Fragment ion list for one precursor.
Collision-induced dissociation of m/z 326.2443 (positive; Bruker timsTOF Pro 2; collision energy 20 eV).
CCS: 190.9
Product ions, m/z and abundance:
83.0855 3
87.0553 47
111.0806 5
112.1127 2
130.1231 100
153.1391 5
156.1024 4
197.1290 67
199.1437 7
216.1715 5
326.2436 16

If [M+H]+ is correct, the neutral compound is 326.2443 - 1.0073 = 325.2370 Da.
Taking C17H31N3O3 from the 13 candidates at 10 ppm (+1.5 ppm error, RDBE 4).
Assign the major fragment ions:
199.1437 C10H19N2O2+, loss of C7H13NO
197.1290 C10H17N2O2+, loss of C7H15NO
153.1391 C9H17N2+, loss of C8H15NO3
130.1231 C7H16NO+, loss of C10H16N2O2
87.0553 C3H7N2O+, loss of C14H25NO2
Putative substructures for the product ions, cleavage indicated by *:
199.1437 *CCNC(=O)N1CC(C)OC(CC)C1
197.1290 *C(=O)NCCNC(=O)CC1CCCC1
130.1231 *N1CC(C)OC(CC)C1
This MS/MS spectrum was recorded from N(CCNC(=O)CC1CCCC1)C(=O)N1CC(C)OC(CC)C1, which has the formula C17H31N3O3.
